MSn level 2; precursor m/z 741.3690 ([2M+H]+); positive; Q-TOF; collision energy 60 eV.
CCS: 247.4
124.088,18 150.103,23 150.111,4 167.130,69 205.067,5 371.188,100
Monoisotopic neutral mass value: 370.1805
Molecular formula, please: C20H23FN4O2
Peak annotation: 371.188 C20H24FN4O2+
Identify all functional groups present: amide; benzene ring; aryl fluoride
Compound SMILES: CC(NC(=O)C1CC12CCOc1ccc(F)cc12)c1nnc2n1CCCC2
